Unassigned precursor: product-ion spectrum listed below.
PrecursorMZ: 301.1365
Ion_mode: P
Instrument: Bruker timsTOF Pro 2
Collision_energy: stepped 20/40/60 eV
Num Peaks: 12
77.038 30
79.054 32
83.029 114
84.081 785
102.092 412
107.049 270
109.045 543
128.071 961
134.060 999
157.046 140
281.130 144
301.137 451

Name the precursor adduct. [M+H]+. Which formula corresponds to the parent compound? C14H18F2N2O3. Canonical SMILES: O=C(NCc1ccccc1OC(F)F)N1CCC(O)CC1.
